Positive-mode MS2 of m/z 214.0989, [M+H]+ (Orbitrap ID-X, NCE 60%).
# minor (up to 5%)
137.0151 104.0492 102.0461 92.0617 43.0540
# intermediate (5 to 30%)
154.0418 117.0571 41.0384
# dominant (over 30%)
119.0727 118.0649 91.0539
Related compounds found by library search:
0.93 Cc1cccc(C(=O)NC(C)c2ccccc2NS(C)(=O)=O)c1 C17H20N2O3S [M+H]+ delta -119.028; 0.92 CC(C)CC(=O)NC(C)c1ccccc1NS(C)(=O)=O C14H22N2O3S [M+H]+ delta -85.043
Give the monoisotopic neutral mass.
213.0920
Neutral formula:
C11H16ClNO
Main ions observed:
154.0418 C8H9ClN+, 119.0727 C8H9N+, 118.0649 C8H8N+, 117.0571 C8H7N+, 91.0539 C7H7+
Which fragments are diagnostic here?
91.0539 = benzyl/tropylium
Give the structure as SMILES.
CC(C)NCC(O)c1ccccc1Cl
What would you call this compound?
Clorprenaline
